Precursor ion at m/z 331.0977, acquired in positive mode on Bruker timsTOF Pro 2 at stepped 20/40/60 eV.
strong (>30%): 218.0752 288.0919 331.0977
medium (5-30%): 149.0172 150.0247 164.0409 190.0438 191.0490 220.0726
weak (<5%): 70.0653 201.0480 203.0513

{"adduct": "[M+H]+", "formula": "C14H14N6O2S", "diagnostic_ions": "70.0653 = pyrrolinium (proline/pyrrolidine immonium)", "smiles": "Cc1cc2c(N3CCCC3c3nc(C(N)=O)no3)ncnc2s1"}
